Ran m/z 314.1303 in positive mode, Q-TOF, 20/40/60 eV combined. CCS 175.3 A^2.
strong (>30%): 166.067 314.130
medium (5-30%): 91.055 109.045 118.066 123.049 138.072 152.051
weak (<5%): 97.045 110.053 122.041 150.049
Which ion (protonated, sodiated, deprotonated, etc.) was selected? [M+H]+. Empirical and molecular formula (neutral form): C17H16FN3O2. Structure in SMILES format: Cc1nc2ccc(NC(=O)c3ccc(N(C)C)c(F)c3)cc2o1.
